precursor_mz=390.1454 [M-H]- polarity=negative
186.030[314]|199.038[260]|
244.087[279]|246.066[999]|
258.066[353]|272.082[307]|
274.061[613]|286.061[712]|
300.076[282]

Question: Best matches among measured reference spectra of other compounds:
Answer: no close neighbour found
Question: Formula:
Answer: C22H21N3O4
Question: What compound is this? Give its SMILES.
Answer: C#Cc1cccc(Nc2ncnc3cc4c(cc23)OCCOCCOCCO4)c1
Question: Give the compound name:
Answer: Icotinib
Question: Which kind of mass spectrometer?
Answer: Orbitrap ID-X
Question: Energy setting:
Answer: NCE 60
